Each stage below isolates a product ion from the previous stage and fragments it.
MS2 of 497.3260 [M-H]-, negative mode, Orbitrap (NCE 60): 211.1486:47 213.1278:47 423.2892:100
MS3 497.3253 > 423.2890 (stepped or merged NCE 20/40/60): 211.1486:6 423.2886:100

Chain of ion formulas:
C31H45O5- -(C3H6O2)-> C28H39O3-
formula	C31H46O5
class	Lipids and lipid-like molecules > Prenol lipids > Triterpenoids
smiles	C=C(CCC(C(=O)O)C1C(O)CC2(C)C3=CCC(C(=C)C)C(C)(CCC(=O)O)C3=CCC12C)C(C)C
name	Poricoic acid A
reported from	Wolfiporia extensa
